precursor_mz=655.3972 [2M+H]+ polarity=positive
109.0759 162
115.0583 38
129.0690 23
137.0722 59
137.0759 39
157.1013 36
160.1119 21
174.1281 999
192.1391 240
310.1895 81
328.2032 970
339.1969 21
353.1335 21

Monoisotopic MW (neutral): 327.1947
What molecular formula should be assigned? C19H25N3O2
Q: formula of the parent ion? C38H51N6O4+
Can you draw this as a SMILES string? Cc1n[nH]c(C)c1CC(=O)N1CCCC(CO)(c2ccccc2)C1
What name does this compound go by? 2-(3,5-dimethyl-1H-pyrazol-4-yl)-1-[3-(hydroxymethyl)-3-phenylpiperidin-1-yl]ethan-1-one
MS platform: Bruker timsTOF Pro 2
CE: 60 eV
CCS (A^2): 260.0
